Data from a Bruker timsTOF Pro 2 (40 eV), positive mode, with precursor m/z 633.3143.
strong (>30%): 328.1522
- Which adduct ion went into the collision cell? [2M+Na]+
- Composition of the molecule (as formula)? C17H23NO4
